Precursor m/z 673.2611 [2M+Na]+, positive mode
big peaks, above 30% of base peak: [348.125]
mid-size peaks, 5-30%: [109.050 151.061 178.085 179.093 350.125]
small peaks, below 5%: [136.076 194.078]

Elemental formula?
C16H23NO4S
Major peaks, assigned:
348.125 C16H23NNaO4S+, 178.085 C8H13NNaO2+
Structural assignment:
Cc1ccc(S(=O)(=O)C(C)C(=O)NCC2CCCO2)c(C)c1
Instrument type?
Bruker timsTOF Pro 2
Which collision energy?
60 eV
CCS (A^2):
255.1
